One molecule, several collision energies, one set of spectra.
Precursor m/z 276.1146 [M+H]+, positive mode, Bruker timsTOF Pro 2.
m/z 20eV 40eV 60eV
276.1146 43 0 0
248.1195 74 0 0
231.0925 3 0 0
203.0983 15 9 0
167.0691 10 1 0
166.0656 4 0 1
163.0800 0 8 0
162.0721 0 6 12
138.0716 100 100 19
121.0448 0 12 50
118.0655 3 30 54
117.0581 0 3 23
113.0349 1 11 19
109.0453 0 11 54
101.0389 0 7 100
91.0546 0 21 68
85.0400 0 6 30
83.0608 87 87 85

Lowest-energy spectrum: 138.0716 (C8H9FN+) on top. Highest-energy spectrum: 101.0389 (C8H5+) on top.
Fragment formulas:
248.1195 C13H15FN3O+; 203.0983 C12H12FN2+; 167.0691 C7H9N3O2+; 162.0721 C10H9FN+; 138.0716 C8H9FN+; 121.0448 C8H6F+; 118.0655 C8H8N+; 113.0349 C4H5N2O2+
Deduce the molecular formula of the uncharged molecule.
C14H14FN3O2
Proposed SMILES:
N#CCCC1NC(=O)C(Cc2cccc(F)c2)NC1=O
